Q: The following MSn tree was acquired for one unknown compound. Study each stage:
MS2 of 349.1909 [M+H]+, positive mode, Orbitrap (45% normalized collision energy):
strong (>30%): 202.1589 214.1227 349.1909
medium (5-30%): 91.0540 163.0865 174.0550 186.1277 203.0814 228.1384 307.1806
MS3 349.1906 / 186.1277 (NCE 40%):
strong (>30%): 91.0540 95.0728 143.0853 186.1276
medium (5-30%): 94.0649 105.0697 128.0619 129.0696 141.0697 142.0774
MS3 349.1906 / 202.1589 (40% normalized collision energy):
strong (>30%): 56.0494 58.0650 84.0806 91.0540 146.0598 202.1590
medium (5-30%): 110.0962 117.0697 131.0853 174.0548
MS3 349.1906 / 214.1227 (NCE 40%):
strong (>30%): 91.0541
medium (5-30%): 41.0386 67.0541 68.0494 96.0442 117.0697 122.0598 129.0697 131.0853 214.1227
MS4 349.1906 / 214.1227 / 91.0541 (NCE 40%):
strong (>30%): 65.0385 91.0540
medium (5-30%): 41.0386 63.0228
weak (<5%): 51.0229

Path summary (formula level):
C22H25N2O2+, minus C9H9NO2 gives C13H16N+
C22H25N2O2+, minus C8H5NO2 gives C14H20N+
C22H25N2O2+, minus C8H9NO gives C14H16NO+, minus C7H9NO gives C7H7+
FORMULA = C22H24N2O2
SMILES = O=C1CC(N2CCC(Cc3ccccc3)CC2)C(=O)N1c1ccccc1
